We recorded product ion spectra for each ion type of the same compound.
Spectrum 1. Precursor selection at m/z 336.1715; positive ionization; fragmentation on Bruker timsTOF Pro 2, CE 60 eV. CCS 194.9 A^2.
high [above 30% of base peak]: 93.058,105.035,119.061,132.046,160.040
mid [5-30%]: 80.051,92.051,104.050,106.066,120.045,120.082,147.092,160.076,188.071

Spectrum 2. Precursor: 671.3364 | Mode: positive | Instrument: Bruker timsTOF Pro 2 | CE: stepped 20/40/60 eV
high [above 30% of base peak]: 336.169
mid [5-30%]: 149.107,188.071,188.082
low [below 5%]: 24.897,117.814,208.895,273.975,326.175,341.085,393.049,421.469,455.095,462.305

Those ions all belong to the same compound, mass 335.1642 from 336.1715 as [M+H]+; 335.1646 from 671.3364 as [2M+H]+.
formula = C20H21N3O2
fragments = from the [2M+H]+ precursor, 336.169 C20H22N3O2+, 188.071 C11H10NO2+, 149.107 C9H13N2+
smiles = CCOc1ccc2cc(C(=O)N(Cc3ccncc3)C3CC3)[nH]c2c1
